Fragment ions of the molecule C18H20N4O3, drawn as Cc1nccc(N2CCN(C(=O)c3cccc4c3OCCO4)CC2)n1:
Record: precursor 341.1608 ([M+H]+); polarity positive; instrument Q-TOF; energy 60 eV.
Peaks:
+++ (above 30% of base peak): m/z 163.0395 [C9H7O3+] / 107.0133 [C6H3O2+] / 176.0712 [C10H10NO2+]
++ (5-30%): m/z 177.1139 [C9H13N4+] / 107.0499 [C7H7O+] / 77.0394 [C6H5+] / 148.0761 [C9H10NO+] / 136.0874 [C7H10N3+] / 122.0707 [C6H8N3+] / 79.0549 [C6H7+] / 135.0446 [C8H7O2+] / 137.0240 [C7H5O3+]
